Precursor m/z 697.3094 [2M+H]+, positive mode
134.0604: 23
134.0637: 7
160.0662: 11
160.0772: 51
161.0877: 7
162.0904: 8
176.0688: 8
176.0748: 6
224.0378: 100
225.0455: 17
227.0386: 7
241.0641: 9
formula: C18H24N2O3S
smiles: O=S(=O)(NCCC1=CCCCC1)c1ccc2c(c1)CCN2C(C)=O
instrument: Bruker timsTOF Pro 2
collision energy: 60 eV
ccs: 255.3
